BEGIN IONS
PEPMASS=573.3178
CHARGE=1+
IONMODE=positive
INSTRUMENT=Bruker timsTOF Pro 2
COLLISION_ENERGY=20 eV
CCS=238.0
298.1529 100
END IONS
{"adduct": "[2M+Na]+", "neutral_mass": "275.1634", "formula": "C15H21N3O2", "fragments": "298.1529 C15H21N3NaO2+"}
